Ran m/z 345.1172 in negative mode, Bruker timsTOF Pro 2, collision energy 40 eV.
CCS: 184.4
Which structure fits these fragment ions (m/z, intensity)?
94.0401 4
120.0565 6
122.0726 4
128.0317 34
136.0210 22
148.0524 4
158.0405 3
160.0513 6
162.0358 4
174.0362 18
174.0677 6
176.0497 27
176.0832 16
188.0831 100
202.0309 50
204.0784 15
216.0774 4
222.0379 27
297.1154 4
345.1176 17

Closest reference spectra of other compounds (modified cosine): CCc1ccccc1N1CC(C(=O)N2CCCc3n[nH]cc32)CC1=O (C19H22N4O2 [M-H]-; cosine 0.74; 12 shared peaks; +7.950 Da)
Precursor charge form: [M-H]-
Monoisotopic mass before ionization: 346.1241
Top-ranked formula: C17H16F2N4O2
Which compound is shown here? 1-(2,4-difluorophenyl)-4-{2H,4H,5H,6H,7H-pyrazolo[4,3-b]pyridine-4-carbonyl}pyrrolidin-2-one
Compound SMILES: O=C1CC(C(=O)N2CCCc3n[nH]cc32)CN1c1ccc(F)cc1F
